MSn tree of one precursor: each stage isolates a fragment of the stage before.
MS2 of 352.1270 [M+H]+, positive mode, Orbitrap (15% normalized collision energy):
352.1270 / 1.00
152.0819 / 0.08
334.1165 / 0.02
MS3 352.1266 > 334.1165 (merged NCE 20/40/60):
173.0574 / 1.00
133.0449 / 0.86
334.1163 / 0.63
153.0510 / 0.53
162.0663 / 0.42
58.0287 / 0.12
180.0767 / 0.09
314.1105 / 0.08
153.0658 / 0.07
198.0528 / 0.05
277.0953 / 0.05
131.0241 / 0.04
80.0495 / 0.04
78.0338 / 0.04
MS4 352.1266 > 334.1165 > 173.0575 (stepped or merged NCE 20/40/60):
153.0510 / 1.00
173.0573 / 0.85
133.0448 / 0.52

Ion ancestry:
C17H17F3N3O2+ -(H2O)-> C17H15F3N3O+ -(C8H7N3O)-> C9H8F3+
Formula: C17H16F3N3O2
Name: N-methyl-6-{2-[4-(trifluoromethyl)phenyl]propanamido}pyridine-3-carboxamide
Smiles: CNC(=O)c1ccc(NC(=O)C(C)c2ccc(C(F)(F)F)cc2)nc1
